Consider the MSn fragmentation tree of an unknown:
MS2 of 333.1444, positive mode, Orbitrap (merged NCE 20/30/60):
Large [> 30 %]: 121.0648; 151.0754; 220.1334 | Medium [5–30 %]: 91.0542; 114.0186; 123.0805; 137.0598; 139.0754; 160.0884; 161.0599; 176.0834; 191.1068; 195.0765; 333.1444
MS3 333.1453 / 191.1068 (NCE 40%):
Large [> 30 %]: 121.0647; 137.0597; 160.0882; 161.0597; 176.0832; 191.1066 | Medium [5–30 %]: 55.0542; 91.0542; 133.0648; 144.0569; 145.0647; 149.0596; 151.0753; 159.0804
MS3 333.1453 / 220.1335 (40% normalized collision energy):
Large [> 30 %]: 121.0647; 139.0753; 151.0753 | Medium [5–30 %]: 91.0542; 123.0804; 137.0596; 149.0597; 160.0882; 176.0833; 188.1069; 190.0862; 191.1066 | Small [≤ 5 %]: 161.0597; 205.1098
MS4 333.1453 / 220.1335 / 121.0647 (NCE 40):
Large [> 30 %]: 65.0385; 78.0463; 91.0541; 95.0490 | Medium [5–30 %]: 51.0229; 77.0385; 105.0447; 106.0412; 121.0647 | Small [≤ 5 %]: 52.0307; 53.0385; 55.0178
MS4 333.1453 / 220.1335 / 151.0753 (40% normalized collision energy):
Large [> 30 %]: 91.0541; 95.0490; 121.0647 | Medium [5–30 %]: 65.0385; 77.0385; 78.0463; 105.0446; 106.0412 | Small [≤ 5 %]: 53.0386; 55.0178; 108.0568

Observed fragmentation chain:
C17H21N2O5+, minus C5H6N2O3 gives C12H15O2+
C17H21N2O5+, minus C4H3NO3 gives C13H18NO2+, minus C5H9NO gives C8H9O+
C17H21N2O5+, minus C4H3NO3 gives C13H18NO2+, minus C4H7N gives C9H11O2+
Question: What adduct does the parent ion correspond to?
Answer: [M+H]+
Question: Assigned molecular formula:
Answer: C17H20N2O5
Question: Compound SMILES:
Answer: COc1ccc(OC)c(C2CCCN2Cc2nc(C(=O)O)co2)c1
